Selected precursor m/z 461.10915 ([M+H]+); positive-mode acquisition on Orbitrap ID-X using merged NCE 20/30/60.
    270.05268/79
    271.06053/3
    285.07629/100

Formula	C22H20O11
Fragments	285.07629 C16H13O5+, 271.06053 C15H11O5+, 270.05268 C15H10O5+
Neutral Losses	C6H8O6 (an anhydro-hexuronic acid) to 285.07629
Smiles	COc1c(OC2OC(C(=O)O)C(O)C(O)C2O)cc(O)c2c(=O)cc(-c3ccccc3)oc12
Name	Wogonoside
Main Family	Lamiaceae
